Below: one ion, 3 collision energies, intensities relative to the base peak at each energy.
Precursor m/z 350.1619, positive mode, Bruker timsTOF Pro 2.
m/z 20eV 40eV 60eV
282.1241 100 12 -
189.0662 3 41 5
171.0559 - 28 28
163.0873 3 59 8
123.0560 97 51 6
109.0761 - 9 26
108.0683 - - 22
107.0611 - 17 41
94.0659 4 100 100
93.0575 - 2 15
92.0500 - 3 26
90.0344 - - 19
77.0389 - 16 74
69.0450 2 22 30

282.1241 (C16H16N3O2+) rules the low-energy spectrum, and 94.0659 (C6H8N+) rules the high-energy one.
Q: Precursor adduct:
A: [M+H]+
Q: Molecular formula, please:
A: C19H19N5O2
Q: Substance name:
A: N-{4-[(phenylcarbamoyl)amino]phenyl}-3-(1H-pyrazol-1-yl)propanamide
Q: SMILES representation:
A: O=C(CCn1cccn1)Nc1ccc(NC(=O)Nc2ccccc2)cc1
